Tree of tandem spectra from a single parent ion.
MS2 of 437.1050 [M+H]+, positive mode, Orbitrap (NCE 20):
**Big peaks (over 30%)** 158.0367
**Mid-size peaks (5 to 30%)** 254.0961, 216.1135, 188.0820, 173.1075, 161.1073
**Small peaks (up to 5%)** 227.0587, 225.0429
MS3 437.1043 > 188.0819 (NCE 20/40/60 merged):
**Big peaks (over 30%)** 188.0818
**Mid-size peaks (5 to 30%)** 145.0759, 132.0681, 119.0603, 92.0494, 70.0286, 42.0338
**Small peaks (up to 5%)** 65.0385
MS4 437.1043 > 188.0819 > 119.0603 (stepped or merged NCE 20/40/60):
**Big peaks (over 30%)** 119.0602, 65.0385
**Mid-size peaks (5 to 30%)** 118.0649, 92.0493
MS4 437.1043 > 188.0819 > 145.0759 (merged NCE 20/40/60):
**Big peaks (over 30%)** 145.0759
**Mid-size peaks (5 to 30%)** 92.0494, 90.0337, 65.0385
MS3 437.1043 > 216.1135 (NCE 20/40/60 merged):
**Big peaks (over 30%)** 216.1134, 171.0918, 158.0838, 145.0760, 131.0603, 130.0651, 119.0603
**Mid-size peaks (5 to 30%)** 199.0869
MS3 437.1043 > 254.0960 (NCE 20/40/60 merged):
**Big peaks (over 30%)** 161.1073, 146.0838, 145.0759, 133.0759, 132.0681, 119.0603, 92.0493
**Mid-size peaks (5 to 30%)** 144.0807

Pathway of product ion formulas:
C19H22ClN4O4S+ -(C9H12ClNO3S)-> C10H10N3O+ -(C3H3NO)-> C7H7N2+
C19H22ClN4O4S+ -(C9H12ClNO3S)-> C10H10N3O+ -(CHNO)-> C9H9N2+
C19H22ClN4O4S+ -(C7H8ClNO3S)-> C12H14N3O+
C19H22ClN4O4S+ -(C8H6ClNO2)-> C11H16N3O2S+
Write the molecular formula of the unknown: C19H21ClN4O4S. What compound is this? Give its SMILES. COc1ccc(Cl)cc1NC(=O)NCCN1c2ccccc2N(C2CC2)S1(=O)=O.
